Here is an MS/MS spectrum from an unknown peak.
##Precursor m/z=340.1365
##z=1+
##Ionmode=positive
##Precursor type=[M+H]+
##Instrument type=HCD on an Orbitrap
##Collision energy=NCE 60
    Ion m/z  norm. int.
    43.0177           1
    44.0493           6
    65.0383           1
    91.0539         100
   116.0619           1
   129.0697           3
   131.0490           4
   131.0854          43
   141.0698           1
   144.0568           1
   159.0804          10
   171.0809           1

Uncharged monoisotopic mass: 339.1293. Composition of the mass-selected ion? C20H22NO2S+. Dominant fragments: 159.0804 C11H11O+, 131.0854 C10H11+, 131.0490 C9H7O+, 91.0539 C7H7+, 44.0493 C2H6N+. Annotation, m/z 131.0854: C10H11+. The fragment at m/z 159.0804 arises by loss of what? C9H11NOS. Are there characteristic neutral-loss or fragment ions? 91.0539 = benzyl/tropylium. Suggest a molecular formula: C20H21NO2S. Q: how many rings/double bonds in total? 11. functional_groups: amide; thioether; benzene ring; furan. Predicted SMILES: CC(Cc1cc2ccccc2o1)NC(=O)CSCc1ccccc1.
